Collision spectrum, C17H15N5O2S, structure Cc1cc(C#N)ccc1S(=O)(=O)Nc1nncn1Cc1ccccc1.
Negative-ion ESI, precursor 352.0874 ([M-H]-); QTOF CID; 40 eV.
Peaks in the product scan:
**5 to 30%** 132.0461 155.0484 180.0123 [C8H6NO2S-] 196.0627 220.0195 [C9H6N3O2S-]
**over 30%** 116.0512 [C8H6N-] 156.0572 [C9H6N3-] 197.0711
CCS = 183.1
